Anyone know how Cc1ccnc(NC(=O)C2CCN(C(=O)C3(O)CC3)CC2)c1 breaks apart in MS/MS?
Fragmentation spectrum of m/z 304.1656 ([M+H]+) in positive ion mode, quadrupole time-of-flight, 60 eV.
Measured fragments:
strong (>30%): 109.0763 92.0496 84.0808
medium (5-30%): 94.0654 112.0763 122.0969 65.0387 170.0843
